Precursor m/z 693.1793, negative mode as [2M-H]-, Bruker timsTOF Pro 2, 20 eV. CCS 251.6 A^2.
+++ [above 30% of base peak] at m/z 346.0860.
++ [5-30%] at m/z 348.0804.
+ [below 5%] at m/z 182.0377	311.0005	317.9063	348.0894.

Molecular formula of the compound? C18H18ClNO4. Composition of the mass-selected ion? C36H35Cl2N2O8-. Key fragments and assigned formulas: 346.0860 C18H17ClNO4-, 182.0377 C9H9ClNO-. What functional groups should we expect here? carboxylic acid, amide, benzene ring, aryl chloride. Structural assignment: Cc1ccc(C(=O)N(C)Cc2ccc(OCC(=O)O)cc2)cc1Cl.
